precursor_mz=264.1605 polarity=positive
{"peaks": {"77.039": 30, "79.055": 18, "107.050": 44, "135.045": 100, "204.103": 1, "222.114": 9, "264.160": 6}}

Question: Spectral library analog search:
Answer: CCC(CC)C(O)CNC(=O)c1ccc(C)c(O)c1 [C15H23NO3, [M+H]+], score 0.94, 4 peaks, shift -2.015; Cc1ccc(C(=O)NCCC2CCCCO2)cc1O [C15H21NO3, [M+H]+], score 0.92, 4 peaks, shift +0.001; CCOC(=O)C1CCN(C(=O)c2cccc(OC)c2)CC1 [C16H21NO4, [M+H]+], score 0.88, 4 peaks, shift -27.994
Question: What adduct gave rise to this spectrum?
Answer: [M+H]+
Question: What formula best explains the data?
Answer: C15H21NO3
Question: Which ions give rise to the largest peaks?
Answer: 222.114 C12H16NO3+; 135.045 C8H7O2+; 107.050 C7H7O+; 79.055 C6H7+; 77.039 C6H5+
Question: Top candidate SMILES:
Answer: CC(C)OC1CC(NC(=O)c2ccoc2C2CC2)C1
Question: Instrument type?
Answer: Bruker timsTOF Pro 2
Question: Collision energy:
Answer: stepped 20/40/60 eV
